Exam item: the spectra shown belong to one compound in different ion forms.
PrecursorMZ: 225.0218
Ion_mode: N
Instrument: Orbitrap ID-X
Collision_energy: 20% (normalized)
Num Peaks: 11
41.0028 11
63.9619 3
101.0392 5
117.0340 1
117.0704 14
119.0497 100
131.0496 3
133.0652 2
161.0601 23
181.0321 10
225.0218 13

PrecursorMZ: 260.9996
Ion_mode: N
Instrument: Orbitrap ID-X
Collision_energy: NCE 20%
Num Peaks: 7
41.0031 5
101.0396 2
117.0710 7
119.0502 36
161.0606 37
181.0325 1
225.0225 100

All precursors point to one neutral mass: 226.0291 from 225.0218 as [M-H]-, 226.0302 from 260.9996 as [M+Cl]-.
FORMULA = C10H10O4S
FRAGMENTS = from the [M+Cl]- precursor, 225.0225 C10H9O4S-; 161.0606 C10H9O2-; 119.0502 C8H7O-; 117.0710 C9H9-; 41.0031 C2HO-
SMILES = O=C(O)CC1CS(=O)(=O)c2ccccc21
